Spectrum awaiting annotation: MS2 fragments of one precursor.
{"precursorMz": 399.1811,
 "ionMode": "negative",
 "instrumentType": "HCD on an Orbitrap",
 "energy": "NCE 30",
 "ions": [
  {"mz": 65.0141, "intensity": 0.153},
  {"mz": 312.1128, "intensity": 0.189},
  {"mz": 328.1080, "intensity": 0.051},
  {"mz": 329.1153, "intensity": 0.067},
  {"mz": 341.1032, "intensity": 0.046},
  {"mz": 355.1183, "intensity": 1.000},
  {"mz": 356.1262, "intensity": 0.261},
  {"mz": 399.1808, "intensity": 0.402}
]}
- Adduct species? [M-H]-
- Composition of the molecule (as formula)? C24H24N4O2
- What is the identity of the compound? SHIN1
- Give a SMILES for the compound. Cc1[nH]nc2c1C(c1cc(CO)cc(-c3ccccc3)c1)(C(C)C)C(C#N)=C(N)O2
